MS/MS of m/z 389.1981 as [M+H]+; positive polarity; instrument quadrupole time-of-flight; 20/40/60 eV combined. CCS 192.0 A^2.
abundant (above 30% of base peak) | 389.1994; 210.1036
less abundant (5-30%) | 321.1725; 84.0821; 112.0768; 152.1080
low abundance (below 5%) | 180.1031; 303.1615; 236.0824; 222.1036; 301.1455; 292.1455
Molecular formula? C23H24N4O2. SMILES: O=C(Nc1cccc(-c2nc3ccccc3[nH]2)c1)C1CCCN(C(=O)C2CC2)C1.
